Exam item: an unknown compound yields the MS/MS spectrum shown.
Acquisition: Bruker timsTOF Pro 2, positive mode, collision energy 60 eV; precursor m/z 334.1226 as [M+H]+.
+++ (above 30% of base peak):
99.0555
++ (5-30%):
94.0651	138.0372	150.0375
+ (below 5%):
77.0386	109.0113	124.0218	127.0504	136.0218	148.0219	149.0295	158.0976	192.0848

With [M+H]+ as the ion type, we get M = 334.1226 - 1.0073 = 333.1153.
Mass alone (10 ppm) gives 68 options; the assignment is C16H19N3O3S, error +1.8 ppm, RDBE 9.
Candidate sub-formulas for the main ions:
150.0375 C8H8NS+, loss of C8H12N2O3
138.0372 C7H8NS+, loss of C9H12N2O3
136.0218 C7H6NS+, loss of C9H14N2O3
127.0504 C5H7N2O2+, loss of C11H13NOS
99.0555 C4H7N2O+, loss of C12H13NO2S
94.0651 C6H8N+, loss of C10H12N2O3S
Correct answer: c12ccccc1N(C(=O)CN1C(=O)CN(C)C1=O)CCC(C)S2 with formula C16H19N3O3S
